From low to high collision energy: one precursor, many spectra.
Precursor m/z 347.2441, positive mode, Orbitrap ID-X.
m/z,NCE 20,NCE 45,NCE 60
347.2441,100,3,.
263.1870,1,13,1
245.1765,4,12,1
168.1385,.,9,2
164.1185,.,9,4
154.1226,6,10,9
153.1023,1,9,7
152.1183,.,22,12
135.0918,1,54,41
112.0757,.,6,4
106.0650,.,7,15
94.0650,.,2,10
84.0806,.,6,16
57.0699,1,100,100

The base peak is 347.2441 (C19H31N4O2+) when the collision energy is low and 57.0699 (C4H9+) when it is high.
Adduct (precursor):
[M+H]+
Which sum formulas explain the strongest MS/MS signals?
263.1870 C14H23N4O+; 245.1765 C14H21N4+; 152.1183 C8H14N3+; 135.0918 C8H11N2+; 106.0650 C7H8N+; 84.0806 C5H10N+; 57.0699 C4H9+
Molecular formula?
C19H30N4O2
SMILES:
CN(C)c1cccc(CNC(=O)C2CCCN(C(=O)C(C)(C)C)C2)n1
What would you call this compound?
N-{[6-(dimethylamino)pyridin-2-yl]methyl}-1-(2,2-dimethylpropanoyl)piperidine-3-carboxamide
